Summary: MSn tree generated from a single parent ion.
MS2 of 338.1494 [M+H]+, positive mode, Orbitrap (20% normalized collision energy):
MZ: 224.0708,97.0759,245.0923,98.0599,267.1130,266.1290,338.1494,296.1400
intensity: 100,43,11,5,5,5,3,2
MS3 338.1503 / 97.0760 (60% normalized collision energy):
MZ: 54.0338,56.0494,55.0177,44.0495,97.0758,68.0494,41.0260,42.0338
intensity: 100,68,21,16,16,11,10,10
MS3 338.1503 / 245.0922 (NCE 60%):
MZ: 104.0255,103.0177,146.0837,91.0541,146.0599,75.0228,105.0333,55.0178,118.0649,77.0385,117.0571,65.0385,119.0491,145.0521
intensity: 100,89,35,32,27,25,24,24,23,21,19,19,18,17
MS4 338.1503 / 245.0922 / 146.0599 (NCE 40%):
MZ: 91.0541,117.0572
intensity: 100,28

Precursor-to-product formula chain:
C19H20N3O3+, minus C14H11NO3 gives C5H9N2+
C19H20N3O3+, minus C6H7N gives C13H13N2O3+, minus C4H5NO2 gives C9H8NO+
Deduce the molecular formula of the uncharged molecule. C19H19N3O3. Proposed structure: O=C1CCN(C(=O)c2ccc(C(=O)Nc3ccccc3)cc2)CCN1.
